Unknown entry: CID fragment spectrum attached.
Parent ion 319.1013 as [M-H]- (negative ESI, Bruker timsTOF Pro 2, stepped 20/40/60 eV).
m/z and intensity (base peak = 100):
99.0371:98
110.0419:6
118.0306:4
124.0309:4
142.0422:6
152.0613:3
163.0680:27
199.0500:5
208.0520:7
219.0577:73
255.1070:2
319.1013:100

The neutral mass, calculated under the [M-H]- assumption, is 319.1013 + 1.0073 = 320.1086 Da.
formula_candidates=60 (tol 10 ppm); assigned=C15H14F2N4O2; error=+0.3 ppm; rdbe=10
Can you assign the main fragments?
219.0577 C11H8FN2O2-, loss of C4H5FN2
199.0500 C11H7N2O2-, loss of C4H6F2N2
163.0680 C9H8FN2-, loss of C6H5FN2O2
142.0422 C5H5FN3O-, loss of C10H8FNO
124.0309 C5H3FN3-, loss of C10H10FNO2
Structural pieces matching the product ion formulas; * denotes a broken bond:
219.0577 *C(=O)NC1CCN(c2ccccc2F)C1=O
199.0500 *C(=O)NC1CCN(c2ccccc2*)C1=O
142.0422 *NC(=O)c1n[nH]c(C)c1F
We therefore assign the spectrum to Cc1[nH]nc(C(=O)NC2CCN(c3ccccc3F)C2=O)c1F, a compound of formula C15H14F2N4O2.
